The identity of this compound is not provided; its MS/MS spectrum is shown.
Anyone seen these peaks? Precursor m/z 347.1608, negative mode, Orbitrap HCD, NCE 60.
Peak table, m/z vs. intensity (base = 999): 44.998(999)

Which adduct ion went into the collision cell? [M+HCOO]-. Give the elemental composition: C17H22N2O3. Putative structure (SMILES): O=C(NCCCc1ccccc1)NCCC(O)c1ccoc1.
